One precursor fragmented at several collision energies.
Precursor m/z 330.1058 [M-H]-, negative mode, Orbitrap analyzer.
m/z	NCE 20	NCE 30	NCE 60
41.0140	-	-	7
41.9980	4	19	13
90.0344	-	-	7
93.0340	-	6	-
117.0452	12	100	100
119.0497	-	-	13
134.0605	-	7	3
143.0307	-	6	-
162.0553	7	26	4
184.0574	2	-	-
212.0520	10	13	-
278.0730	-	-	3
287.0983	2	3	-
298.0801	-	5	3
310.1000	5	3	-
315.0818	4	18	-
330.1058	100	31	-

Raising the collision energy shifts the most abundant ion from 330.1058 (C17H14F2N3O2-) to 117.0452 (C7H5N2-).
1. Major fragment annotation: 315.0818 C16H11F2N3O2-, 162.0553 C9H8NO2-, 119.0497 C8H7O-, 117.0452 C7H5N2-, 41.9980 CNO-
2. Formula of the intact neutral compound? C17H15F2N3O2
3. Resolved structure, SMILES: CC(NC(=O)c1ccc2cncn2c1)c1cccc(OC(F)F)c1
